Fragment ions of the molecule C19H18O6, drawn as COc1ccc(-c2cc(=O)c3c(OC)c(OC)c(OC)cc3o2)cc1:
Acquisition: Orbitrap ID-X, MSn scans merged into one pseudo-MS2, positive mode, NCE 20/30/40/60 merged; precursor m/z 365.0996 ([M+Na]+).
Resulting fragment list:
91.0540 : 20% "C7H7+"; 267.1021 : 12% "C17H15O3+"; 335.0527 : 18% "C17H12NaO6+"; 350.0771 : 8% "C18H15NaO6+"; 365.0995 : 100% "C19H18NaO6+"
